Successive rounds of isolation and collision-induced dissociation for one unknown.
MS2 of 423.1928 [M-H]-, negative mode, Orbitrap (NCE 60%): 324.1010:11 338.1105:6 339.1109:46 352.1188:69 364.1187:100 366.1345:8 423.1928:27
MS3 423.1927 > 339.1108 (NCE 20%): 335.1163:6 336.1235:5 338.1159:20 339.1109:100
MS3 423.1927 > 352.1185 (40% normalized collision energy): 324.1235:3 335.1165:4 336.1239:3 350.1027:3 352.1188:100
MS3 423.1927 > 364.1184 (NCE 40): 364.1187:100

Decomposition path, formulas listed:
C25H23N6O- -(C5H10N)-> C20H13N5O-
C25H23N6O- -(C4H9N)-> C21H14N5O-
C25H23N6O- -(C3H9N)-> C22H14N5O-
1. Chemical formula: C25H24N6O
2. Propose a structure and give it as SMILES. CN1CCN(c2ccc3nc(-c4ccc5nc(-c6cccc(O)c6)[nH]c5c4)[nH]c3c2)CC1
3. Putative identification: meta-Hoechst
